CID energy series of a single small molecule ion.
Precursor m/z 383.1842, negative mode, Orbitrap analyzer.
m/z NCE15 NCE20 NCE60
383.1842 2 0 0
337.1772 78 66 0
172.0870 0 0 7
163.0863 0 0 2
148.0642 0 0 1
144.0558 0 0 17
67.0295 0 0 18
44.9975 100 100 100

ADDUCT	[M+HCOO]-
FRAGMENTS	337.1772 C18H21N6O-; 67.0295 C3H3N2-
FORMULA	C18H22N6O
SMILES	Cc1nn(C)c(C)c1CCC(=O)NCc1ccc(-n2ccnc2)nc1
